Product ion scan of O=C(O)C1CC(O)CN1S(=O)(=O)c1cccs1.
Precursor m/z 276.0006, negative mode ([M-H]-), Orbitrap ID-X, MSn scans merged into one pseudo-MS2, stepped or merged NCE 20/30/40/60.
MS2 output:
BEGIN PEAKS
82.996: I = 1.00
146.958: I = 0.35
276.001: I = 0.16
56.980: I = 0.08
END PEAKS
